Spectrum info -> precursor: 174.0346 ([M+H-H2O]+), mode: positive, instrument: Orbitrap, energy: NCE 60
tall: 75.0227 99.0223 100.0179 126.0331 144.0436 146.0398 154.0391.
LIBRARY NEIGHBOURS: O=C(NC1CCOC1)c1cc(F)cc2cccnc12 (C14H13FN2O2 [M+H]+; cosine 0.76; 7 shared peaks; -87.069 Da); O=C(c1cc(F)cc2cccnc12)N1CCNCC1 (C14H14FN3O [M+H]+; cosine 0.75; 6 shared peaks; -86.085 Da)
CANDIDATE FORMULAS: C10H6FNO2 (-1.9 ppm), C5H7ClFN5 (+2.5 ppm), C13H5NO (+4.1 ppm)
FORMULA: C10H6FNO2
FRAGMENTS: 146.0398 C9H5FN+
GROUPS: carboxylic acid, benzene ring, pyridine, aryl fluoride
SMILES: C(=O)(O)c1cc(F)cc2cccnc12
